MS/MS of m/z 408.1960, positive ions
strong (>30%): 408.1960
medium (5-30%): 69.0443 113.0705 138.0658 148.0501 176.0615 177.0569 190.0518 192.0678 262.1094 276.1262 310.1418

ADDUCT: [M+H]+
NEUTRAL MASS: 407.1881
CANDIDATE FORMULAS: C20H27ClFN5O (-0.2 ppm), C20H26F5NO2 (+0.9 ppm), C18H23F2N7O2 (+1.5 ppm), C18H32ClFN3O2P (-4.3 ppm), C17H27F2N3O6 (+4.7 ppm); 51 CHNOPSFCl formulas within 5 ppm
FORMULA: C18H23F2N7O2
PRECURSOR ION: C18H24F2N7O2+
FRAGMENTS: 148.0501 C7H6N3O+
SMILES: CC1COCCN1c1nc(-c2cnc(N)cc2C(F)F)nc(N2CCOCC2)n1
INSTRUMENT: Orbitrap ID-X
COLLISION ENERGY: 60% (normalized)
